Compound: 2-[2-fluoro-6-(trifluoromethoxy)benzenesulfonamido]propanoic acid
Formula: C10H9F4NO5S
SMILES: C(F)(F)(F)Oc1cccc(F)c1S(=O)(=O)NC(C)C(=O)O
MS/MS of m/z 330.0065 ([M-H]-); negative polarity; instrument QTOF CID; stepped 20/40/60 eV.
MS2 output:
77.9662|10% [NO2S-] 84.9911|54% [CF3O-] 91.0191|7% [C6H3O-] 111.0251|4% [C6H4FO-] 176.0092|4% 177.0168|8% 179.0123|5% [C7H3F4O-] 196.0078|4% [C8H6NO3S-] 216.0142|19% [C8H7FNO3S-] 223.9763|3% 224.9846|2% 240.9797|6% 244.0089|5% [C9H7FNO4S-] 246.0385|4% 257.9858|10% [C7H4F4NO3S-] 282.0061|100% 310.0018|9% [C10H7F3NO5S-] 330.0071|4% [C10H8F4NO5S-]
CCS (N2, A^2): 217.7
